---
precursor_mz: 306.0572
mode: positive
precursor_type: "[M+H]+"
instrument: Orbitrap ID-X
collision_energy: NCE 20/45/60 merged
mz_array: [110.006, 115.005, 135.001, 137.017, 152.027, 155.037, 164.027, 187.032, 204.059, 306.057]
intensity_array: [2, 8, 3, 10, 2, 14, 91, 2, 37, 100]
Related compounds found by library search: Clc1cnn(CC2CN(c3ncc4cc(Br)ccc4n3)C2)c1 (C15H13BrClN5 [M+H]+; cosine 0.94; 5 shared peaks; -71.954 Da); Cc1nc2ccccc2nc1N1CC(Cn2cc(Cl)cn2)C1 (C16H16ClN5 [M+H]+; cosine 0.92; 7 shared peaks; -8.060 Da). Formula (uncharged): C13H12ClN5S. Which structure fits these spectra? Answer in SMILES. Clc1cnn(CC2CN(c3ncnc4ccsc34)C2)c1. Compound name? 4-chloro-1-[(1-{thieno[3,2-d]pyrimidin-4-yl}azetidin-3-yl)methyl]-1H-pyrazole.
